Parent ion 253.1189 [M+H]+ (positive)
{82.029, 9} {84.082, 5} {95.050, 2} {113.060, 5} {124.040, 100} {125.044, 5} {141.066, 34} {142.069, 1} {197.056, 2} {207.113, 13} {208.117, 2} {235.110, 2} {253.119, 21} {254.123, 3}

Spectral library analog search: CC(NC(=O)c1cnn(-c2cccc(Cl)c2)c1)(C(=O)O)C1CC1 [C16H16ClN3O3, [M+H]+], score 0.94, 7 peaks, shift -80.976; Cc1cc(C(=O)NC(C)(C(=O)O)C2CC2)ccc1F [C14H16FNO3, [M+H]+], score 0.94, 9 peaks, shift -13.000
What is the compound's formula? C12H16N2O4
Determine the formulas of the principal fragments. 207.113 C11H15N2O2+; 141.066 C6H9N2O2+; 124.040 C6H6NO2+
Can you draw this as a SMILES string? CC(=C)CC(NC(=O)c1c(C)noc1C)C(=O)O
Which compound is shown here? 2-[(3,5-dimethyl-1,2-oxazol-4-yl)formamido]-4-methylpent-4-enoic acid
Instrument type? Bruker timsTOF Pro 2
Collision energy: 20 eV
CCS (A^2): 153.9
